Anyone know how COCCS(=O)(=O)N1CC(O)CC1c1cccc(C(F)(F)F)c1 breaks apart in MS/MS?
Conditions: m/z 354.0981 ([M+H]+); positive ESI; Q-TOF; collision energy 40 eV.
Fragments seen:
107.0169=4% <C3H7O2S+>
123.0108=5% <C3H7O3S+>
144.0820=9%
177.0520=8%
192.0627=5%
196.0490=13% <C11H7F3+>
198.0533=4% <C10H7F3N+>
212.0680=25% <C11H9F3N+>
213.0761=100%
240.0996=3%
CCS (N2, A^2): 167.1
